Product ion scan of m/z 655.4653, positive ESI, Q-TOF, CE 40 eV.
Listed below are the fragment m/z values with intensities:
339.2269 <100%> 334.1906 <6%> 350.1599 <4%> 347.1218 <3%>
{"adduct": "[2M+Na]+", "neutral_mass": "316.2375", "formula": "C17H28N6"}
